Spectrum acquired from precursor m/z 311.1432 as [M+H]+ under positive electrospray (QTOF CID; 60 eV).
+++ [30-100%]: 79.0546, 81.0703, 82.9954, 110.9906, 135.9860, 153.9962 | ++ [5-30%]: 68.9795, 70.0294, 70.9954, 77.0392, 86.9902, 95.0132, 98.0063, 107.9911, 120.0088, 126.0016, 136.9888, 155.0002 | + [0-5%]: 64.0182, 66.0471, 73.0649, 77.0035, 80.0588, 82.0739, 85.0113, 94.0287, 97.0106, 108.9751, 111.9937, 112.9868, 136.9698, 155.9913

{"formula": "C15H22N2O3S", "smiles": "CCOC1CC(N(C)C(=O)c2cc(C(N)=O)cs2)C1(C)C"}
